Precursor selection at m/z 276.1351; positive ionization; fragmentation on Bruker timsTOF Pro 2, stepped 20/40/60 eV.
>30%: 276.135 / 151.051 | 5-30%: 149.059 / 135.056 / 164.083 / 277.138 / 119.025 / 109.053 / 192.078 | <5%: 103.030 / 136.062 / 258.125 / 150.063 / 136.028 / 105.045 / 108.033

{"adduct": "[M+H]+", "formula": "C14H17N3O3", "smiles": "C1CCCC1(O)Cc1nc(-c2ccnc(OC)c2)no1"}
